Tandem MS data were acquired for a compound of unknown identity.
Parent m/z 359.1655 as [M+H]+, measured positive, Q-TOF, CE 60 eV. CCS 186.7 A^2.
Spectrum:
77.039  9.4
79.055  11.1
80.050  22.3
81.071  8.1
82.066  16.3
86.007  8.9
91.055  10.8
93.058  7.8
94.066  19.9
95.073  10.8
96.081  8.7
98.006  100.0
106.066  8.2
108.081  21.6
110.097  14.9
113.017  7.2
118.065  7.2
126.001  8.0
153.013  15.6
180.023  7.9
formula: C17H22N6OS
smiles: C=CCn1cc(C(=O)N(Cc2nccs2)C2CC23CCNCC3)nn1
